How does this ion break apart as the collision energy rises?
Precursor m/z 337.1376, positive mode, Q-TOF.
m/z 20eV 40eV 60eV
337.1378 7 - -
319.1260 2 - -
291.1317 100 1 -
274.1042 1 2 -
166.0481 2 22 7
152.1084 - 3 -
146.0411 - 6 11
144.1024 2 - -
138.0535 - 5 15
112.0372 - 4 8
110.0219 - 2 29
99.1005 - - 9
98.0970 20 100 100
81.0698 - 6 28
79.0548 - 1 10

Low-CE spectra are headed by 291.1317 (C13H18F3N2O2+); high-CE spectra are headed by 98.0970 (C6H12N+).
Name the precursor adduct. [M+H]+. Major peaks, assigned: 291.1317 C13H18F3N2O2+, 166.0481 C6H7F3NO+, 146.0411 C6H6F2NO+, 138.0535 C5H7F3N+, 110.0219 C3H3F3N+, 98.0970 C6H12N+, 81.0698 C6H9+. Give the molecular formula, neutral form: C14H19F3N2O4. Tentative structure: O=C(NC1(C(=O)O)CCCCC1)C1CC(=O)N(CC(F)(F)F)C1.
